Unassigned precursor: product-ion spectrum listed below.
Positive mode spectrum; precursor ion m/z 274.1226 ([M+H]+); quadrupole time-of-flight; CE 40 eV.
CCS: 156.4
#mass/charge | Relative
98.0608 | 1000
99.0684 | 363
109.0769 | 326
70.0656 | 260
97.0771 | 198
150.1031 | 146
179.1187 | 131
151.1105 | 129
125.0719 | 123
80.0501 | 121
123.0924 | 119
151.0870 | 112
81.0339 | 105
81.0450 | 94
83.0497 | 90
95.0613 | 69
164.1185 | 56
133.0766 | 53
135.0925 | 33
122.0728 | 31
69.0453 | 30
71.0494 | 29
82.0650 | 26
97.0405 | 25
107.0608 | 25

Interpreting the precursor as [M+H]+ gives M = 274.1226 - 1.0073, i.e. 273.1153 Da.
Mass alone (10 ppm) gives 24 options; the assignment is C11H19N3O3S, error +2.2 ppm, RDBE 4.
So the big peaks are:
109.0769 C6H9N2+, loss of C5H11NO3S
99.0684 C5H9NO+, loss of C6H11N2O2S
98.0608 C5H8NO+, loss of C6H12N2O2S
97.0771 C5H9N2+, loss of C6H11NO3S
70.0656 C4H8N+, loss of C7H12N2O3S
Product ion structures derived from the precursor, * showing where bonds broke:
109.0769 *C(*)c1cnn(CC)c1
99.0684 *NC1CCCOC1*
98.0608 *NC1CCCOC1*
97.0771 *c1cnn(CC)c1
Which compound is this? N-[(2R,3S)-2-(1-ethyl-1H-pyrazol-4-yl)oxan-3-yl]methanesulfonamide, C11H19N3O3S, SMILES CCn1cc(C2OCCCC2NS(C)(=O)=O)cn1.
